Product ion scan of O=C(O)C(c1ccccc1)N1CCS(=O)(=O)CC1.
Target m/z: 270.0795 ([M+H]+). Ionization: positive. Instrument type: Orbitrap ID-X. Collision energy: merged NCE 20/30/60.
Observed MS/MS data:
135.0439 -> I=1.000
79.0540 -> I=0.968
107.0490 -> I=0.317
270.0795 -> I=0.135
224.0741 -> I=0.133
95.0490 -> I=0.084
136.0426 -> I=0.067
105.0698 -> I=0.021
